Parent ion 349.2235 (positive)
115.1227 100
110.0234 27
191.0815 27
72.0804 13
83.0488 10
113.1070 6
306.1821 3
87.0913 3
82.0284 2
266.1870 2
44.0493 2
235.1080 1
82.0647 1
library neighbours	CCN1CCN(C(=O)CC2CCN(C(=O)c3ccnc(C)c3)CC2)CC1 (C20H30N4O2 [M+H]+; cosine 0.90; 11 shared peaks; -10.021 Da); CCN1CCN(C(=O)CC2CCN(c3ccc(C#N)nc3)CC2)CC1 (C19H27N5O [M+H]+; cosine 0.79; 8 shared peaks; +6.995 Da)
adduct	[M+H]+
neutral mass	348.2161
formula	C18H28N4O3
rdbe	7
smiles	CCN1CCN(C(=O)CC2CCN(C(=O)c3ocnc3C)CC2)CC1
instrument	Orbitrap ID-X
collision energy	45% (normalized)
